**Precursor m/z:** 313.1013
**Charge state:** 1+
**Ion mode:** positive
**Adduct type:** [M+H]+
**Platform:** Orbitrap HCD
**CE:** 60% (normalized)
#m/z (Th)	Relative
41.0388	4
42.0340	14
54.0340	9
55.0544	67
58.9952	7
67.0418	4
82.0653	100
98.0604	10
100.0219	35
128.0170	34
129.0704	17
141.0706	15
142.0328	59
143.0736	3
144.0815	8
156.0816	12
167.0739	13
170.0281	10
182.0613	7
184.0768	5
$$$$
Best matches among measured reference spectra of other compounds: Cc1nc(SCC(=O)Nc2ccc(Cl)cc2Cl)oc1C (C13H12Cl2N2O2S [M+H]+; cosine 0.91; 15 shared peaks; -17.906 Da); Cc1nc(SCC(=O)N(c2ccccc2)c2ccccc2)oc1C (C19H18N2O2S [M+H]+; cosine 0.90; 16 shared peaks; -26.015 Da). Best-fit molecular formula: C17H16N2O2S. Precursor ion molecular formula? C17H17N2O2S+. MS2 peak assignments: 167.0739 C12H9N+, 156.0816 C11H10N+, 142.0328 C6H8NOS+, 129.0704 C10H9+, 128.0170 C5H6NOS+, 100.0219 C4H6NS+, 98.0604 C5H8NO+, 42.0340 C2H4N+. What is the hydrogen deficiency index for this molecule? 11. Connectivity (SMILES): o1c(SCC(=O)Nc2cccc3ccccc23)nc(C)c1C. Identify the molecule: 2-[(4,5-dimethyl-1,3-oxazol-2-yl)sulfanyl]-N-(1-naphthyl)acetamide.
